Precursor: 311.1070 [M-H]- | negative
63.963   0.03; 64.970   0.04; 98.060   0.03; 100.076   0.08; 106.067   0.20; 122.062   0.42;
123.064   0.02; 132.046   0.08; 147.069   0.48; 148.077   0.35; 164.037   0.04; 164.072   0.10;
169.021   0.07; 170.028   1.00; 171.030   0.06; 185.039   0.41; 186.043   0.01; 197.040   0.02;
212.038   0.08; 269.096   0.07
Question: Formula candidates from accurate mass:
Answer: C14H20N2O4S (-0.3 ppm), C13H22ClFO5 (+1.0 ppm), C14H17FN2O5 (+6.8 ppm), C13H23Cl2FN2O (-9.2 ppm), C16H18F2O4 (-9.7 ppm); 51 CHNOPSFCl formulas within 10 ppm
Question: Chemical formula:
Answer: C14H20N2O4S
Question: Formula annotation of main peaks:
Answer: 212.038 C9H10NO3S-, 185.039 C7H9N2O2S-, 170.028 C7H8NO2S-, 148.077 C9H10NO-, 147.069 C9H9NO-, 132.046 C8H6NO-, 106.067 C7H8N-, 100.076 C5H10NO-
Question: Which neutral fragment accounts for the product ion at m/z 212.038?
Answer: C5H9NO
Question: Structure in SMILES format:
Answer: c1(S(=O)(=O)N2CCCC2CO)cc(NC(C)=O)ccc1C
Question: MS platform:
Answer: Bruker timsTOF Pro 2
Question: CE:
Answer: 40 eV
Question: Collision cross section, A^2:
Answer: 167.9
